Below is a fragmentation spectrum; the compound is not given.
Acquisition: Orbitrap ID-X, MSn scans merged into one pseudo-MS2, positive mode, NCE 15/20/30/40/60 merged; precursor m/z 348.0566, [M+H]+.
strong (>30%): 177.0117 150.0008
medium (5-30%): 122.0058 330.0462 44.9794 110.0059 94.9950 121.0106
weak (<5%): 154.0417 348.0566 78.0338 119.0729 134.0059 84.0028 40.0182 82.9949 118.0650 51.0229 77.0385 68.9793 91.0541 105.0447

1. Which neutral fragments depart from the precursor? H2O (water) to 330.0462
2. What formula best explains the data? C16H14ClN3O2S
3. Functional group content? amide, alcohol, benzene ring, thiophene, pyrazole, aryl chloride
4. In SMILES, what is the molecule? c1sccc1-c1[nH]ncc1C(=O)NCC(O)c1cccc(Cl)c1
